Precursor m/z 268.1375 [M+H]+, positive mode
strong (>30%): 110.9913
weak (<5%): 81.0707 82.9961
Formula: C14H21NO2S
Fragments: 110.9913 C5H3OS+, 82.9961 C4H3S+
Groups: amide; thiophene
Smiles: CC(C)OC1CC(NC(=O)c2ccsc2)C1(C)C
Instrument: Bruker timsTOF Pro 2
Collision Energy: 40 eV
Ccs: 248.3
